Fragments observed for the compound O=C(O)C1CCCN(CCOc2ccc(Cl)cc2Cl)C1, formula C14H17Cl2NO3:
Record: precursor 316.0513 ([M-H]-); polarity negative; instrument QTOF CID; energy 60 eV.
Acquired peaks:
m/z (Th),RA
124.9800,44
124.9833,15
160.9570,100
160.9639,15
Ion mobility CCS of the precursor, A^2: 170.8
